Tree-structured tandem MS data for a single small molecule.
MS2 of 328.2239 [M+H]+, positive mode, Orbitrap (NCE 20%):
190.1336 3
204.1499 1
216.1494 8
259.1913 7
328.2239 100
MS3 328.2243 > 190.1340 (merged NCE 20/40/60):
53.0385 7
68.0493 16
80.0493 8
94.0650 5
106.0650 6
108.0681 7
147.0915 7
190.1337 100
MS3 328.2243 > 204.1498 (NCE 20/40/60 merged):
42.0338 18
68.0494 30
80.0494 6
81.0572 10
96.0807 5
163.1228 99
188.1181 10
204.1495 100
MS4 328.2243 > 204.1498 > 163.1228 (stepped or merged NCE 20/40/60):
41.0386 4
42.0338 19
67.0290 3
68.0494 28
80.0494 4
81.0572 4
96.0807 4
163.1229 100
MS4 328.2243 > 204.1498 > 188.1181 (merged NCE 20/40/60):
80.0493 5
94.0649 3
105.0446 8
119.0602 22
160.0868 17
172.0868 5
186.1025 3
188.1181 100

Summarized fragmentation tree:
C17H26N7+ -(C6H10N4)-> C11H16N3+
C17H26N7+ -(C5H8N4)-> C12H18N3+ -(C2H3N)-> C10H15N2+
C17H26N7+ -(C5H8N4)-> C12H18N3+ -(CH4)-> C11H14N3+
FORMULA	C17H25N7
SMILES	Cc1nc(C2CC2)nc(N2CCN(CCn3ccnn3)CC2)c1C
